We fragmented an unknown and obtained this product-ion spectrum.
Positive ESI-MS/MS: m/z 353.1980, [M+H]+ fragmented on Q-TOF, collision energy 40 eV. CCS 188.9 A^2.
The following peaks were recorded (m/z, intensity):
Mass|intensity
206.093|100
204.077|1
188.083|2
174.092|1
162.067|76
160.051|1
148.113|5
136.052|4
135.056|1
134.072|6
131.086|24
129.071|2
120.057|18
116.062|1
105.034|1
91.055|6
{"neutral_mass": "352.1899", "precursor_ion": "C20H25N4O2+", "fragments": "206.093 C10H12N3O2+; 162.067 C8H8N3O+; 134.072 C7H8N3+; 131.086 C10H11+; 120.057 C6H6N3+", "formula": "C20H24N4O2", "smiles": "C(=O)(Nc1cccnc1N1CCOCC1)N1CCC(c2ccccc2)C1"}
